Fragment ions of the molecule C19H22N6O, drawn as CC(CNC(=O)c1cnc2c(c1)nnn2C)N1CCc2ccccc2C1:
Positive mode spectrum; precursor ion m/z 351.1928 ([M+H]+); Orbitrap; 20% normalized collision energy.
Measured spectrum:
133.0396 <0.068>
134.0963 <0.235> C9H12N+
190.0973 <0.155>
218.1035 <1.000> C10H12N5O+
351.1922 <0.402> C19H23N6O+
